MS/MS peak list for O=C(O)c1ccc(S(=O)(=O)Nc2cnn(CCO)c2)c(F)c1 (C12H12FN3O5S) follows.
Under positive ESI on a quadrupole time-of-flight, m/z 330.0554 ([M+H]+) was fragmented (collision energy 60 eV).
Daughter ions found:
strong (>30%): 96.056
medium (5-30%): 69.045 81.045 82.041 83.030 108.056
weak (<5%): 72.045 82.054
